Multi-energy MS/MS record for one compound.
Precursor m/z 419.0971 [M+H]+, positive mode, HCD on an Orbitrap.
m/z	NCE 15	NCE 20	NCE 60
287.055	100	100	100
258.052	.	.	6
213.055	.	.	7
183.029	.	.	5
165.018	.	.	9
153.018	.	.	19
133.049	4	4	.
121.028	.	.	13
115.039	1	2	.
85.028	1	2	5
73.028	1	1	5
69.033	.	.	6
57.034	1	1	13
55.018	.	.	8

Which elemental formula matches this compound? C20H18O10
Predicted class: Phenylpropanoids and polyketides > Flavonoids > Flavonoid glycosides
Which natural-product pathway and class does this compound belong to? Shikimates and Phenylpropanoids / Flavonoids / Flavonols
Report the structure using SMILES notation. O=c1c(OC2OC(CO)C(O)C2O)c(-c2ccc(O)cc2)oc2cc(O)cc(O)c12
Annotated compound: Juglanin
Source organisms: Rosa gallica, Polygonum aviculare, Phlebodium decumanum, Rosa rugosa and others
